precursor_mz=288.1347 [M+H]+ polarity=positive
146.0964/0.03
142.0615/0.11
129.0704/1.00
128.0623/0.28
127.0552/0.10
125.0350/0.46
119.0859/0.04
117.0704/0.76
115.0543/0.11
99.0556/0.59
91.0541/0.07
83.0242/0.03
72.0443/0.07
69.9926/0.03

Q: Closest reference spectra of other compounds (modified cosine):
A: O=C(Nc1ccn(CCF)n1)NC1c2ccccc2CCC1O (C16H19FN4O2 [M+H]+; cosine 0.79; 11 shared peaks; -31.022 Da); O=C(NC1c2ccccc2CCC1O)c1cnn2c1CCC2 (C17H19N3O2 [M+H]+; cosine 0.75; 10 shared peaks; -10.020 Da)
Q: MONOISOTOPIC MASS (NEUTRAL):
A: 287.1270
Q: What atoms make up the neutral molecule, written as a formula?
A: C15H17N3O3
Q: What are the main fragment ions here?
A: 142.0615 C5H8N3O2+; 129.0704 C10H9+; 128.0623 C10H8+; 127.0552 C10H7+; 125.0350 C5H5N2O2+; 117.0704 C9H9+; 115.0543 C9H7+; 99.0556 C4H7N2O+
Q: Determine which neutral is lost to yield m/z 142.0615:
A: C10H10O
Q: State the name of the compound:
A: 1-[2-(hydroxymethyl)-2,3-dihydro-1H-inden-2-yl]-3-(5-methyl-1,2-oxazol-3-yl)urea
Q: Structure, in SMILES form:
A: Cc1cc(NC(=O)NC2(CO)Cc3ccccc3C2)no1
Q: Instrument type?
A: Bruker timsTOF Pro 2
Q: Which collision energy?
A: 40 eV
Q: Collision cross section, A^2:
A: 165.1
